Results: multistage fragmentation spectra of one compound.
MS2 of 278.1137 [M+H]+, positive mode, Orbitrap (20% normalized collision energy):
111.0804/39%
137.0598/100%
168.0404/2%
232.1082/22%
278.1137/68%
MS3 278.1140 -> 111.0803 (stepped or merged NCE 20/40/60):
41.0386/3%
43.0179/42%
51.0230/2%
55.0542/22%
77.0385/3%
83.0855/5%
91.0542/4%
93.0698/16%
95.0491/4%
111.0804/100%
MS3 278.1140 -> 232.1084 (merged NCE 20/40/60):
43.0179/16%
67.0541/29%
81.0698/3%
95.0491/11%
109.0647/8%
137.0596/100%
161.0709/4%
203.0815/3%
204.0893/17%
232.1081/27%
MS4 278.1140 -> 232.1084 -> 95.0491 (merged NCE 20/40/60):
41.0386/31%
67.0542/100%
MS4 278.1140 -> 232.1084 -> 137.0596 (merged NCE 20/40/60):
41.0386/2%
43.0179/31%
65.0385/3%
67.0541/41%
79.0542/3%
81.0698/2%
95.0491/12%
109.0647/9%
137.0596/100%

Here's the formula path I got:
C13H16N3O4+ -(C6H5N3O3)-> C7H11O+
C13H16N3O4+ -(CH2O2)-> C12H14N3O2+ -(C6H7N3O)-> C6H7O+
C13H16N3O4+ -(CH2O2)-> C12H14N3O2+ -(C4H5N3)-> C8H9O2+
{"formula": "C13H15N3O4", "smiles": "Cc1oc(C)c(C(=O)Nc2cnn(CC(=O)O)c2)c1C"}
